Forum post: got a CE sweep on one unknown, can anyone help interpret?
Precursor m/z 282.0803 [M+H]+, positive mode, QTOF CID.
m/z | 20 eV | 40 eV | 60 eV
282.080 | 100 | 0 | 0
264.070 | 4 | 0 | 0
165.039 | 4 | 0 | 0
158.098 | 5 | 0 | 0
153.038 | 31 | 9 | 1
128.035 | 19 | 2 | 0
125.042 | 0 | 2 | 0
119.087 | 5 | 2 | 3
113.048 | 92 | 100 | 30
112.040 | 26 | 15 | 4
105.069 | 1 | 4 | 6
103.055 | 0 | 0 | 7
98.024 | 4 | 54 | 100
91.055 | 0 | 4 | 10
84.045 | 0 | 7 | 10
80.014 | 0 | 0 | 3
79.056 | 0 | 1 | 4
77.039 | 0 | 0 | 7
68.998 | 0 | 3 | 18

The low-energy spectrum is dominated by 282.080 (C13H16NO4S+), the high-energy spectrum by 98.024 (C4H4NO2+).
FRAGMENTS	153.038 C8H9OS+, 113.048 C5H7NO2+, 112.040 C5H6NO2+, 98.024 C4H4NO2+, 91.055 C7H7+, 84.045 C4H6NO+, 68.998 C3HO2+
FORMULA	C13H15NO4S
SMILES	COc1cc(CS(=O)(=O)c2ccc(C)c(C)c2)on1
